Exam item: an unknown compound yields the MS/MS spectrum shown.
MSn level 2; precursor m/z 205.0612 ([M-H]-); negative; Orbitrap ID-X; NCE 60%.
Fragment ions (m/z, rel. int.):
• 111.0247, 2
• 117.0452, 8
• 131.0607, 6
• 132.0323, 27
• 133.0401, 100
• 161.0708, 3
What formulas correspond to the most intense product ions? 133.0401 C7H5N2O-; 132.0323 C7H4N2O-; 131.0607 C8H7N2-; 117.0452 C7H5N2-. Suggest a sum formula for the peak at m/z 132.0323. C7H4N2O-. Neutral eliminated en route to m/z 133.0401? C3H4O2. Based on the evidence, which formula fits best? C10H10N2O3. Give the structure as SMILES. CCn1c(=O)[nH]c2ccc(C(=O)O)cc21.
